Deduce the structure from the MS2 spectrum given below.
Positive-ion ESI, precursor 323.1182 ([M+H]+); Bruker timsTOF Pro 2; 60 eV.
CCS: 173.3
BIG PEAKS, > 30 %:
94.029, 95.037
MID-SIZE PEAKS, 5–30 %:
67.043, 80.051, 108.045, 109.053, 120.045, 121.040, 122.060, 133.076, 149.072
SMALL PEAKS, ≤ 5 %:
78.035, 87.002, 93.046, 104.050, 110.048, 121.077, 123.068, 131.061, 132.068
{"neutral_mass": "322.1100", "fragments": "121.040 C6H5N2O+, 94.029 C5H4NO+, 80.051 C5H6N+", "formula": "C14H18N4O3S", "rdbe": "8", "smiles": "CC1CN(S(=O)(=O)c2cn(C(C)C)cn2)c2cccnc2O1"}
